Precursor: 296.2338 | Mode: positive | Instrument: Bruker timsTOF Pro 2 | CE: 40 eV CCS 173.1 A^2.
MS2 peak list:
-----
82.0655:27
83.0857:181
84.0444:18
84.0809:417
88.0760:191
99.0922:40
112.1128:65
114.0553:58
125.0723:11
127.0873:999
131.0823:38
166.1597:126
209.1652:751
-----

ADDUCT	[M+H]+
FORMULA	C16H29N3O2
GROUPS	alcohol; tertiary amine; urea; pyrrolidine
SMILES	O=C(NCC1CCCN1C1CCCCC1)N1CC(CO)C1
NAME	N-[(1-cyclohexylpyrrolidin-2-yl)methyl]-3-(hydroxymethyl)azetidine-1-carboxamide
